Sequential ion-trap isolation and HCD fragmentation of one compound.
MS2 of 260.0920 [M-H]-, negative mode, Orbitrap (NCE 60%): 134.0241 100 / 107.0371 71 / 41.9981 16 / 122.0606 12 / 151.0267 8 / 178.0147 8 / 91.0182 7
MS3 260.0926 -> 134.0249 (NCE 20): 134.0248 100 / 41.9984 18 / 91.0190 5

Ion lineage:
C14H14NO4- -(C7H10O2)-> C7H4NO2-
formula	C14H15NO4
smiles	COc1cc(NC(=O)C2CC=CC2)ccc1C(=O)O
name	4-(cyclopent-3-ene-1-amido)-2-methoxybenzoic acid
